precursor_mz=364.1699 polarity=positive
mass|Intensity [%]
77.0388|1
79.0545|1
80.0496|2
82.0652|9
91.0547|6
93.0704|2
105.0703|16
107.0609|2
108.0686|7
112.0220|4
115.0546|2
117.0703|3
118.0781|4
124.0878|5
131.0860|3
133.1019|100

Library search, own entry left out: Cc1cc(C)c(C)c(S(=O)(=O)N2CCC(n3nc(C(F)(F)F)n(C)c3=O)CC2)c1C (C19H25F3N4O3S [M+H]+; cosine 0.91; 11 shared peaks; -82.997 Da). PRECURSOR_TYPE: [M+H]+. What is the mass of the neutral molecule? 363.1617. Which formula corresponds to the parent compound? C18H25N3O3S. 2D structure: Cc1nc(C2CCN(S(=O)(=O)c3c(C)c(C)cc(C)c3C)CC2)no1. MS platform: Bruker timsTOF Pro 2. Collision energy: 40 eV. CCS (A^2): 181.0.
